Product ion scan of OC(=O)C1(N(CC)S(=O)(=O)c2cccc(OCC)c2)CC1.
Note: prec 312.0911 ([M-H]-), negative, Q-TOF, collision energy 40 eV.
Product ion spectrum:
228.071|11 185.028|100 156.996|5 137.060|9 135.070|3 121.066|74 109.030|2 92.028|19 63.963|13
